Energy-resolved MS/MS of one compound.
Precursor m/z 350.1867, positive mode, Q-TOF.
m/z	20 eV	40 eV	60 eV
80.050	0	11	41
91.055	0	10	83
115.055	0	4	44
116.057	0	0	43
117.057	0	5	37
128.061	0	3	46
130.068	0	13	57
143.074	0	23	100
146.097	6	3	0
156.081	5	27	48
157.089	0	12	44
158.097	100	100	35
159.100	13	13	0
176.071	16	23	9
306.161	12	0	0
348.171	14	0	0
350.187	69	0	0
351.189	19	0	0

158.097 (C11H12N+) rules the low-energy spectrum, and 143.074 (C10H9N+) rules the high-energy one.
What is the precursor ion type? [M+H]+
Which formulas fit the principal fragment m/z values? 306.161 C19H20N3O+, 176.071 C10H10NO2+, 158.097 C11H12N+, 157.089 C11H11N+, 156.081 C11H10N+, 143.074 C10H9N+, 128.061 C10H8+, 117.057 C8H7N+
Anyone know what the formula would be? C21H23N3O2
Structure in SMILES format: CC(=O)Nc1cc(C(=O)NCc2cccc(N3CC=CC3)c2)ccc1C
Proposed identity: N-{[3-(2,5-dihydro-1H-pyrrol-1-yl)phenyl]methyl}-3-acetamido-4-methylbenzamide
